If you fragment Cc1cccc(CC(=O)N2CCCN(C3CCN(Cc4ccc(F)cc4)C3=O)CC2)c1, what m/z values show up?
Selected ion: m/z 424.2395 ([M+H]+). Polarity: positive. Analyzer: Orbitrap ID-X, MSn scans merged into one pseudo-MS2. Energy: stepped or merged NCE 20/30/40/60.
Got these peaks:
58.065 15 C3H8N+
105.070 33 C8H9+
109.045 46 C7H6F+
127.123 41 C7H15N2+
190.122 33 C12H16NO+
259.180 15 C16H23N2O+
292.182 100 C16H23FN3O+
424.239 56 C25H31FN3O2+
